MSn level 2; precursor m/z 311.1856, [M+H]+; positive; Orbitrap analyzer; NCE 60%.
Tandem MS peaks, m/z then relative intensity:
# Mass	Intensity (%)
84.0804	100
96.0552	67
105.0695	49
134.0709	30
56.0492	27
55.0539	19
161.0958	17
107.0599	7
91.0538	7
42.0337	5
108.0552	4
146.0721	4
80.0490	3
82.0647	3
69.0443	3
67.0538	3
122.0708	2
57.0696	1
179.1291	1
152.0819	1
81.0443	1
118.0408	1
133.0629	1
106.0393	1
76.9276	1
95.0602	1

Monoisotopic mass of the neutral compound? 310.1794
Neutral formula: C18H22N4O
Formula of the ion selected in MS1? C18H23N4O+
Assign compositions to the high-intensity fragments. 105.0695 C8H9+, 96.0552 C4H6N3+, 84.0804 C5H10N+
Diagnostic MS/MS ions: 91.0538 = benzyl/tropylium, 84.0804 = tetrahydropyridinium (piperidine type)
Structure, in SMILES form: O=C(CCc1ccccc1)N1CCC(Nc2ccncn2)CC1
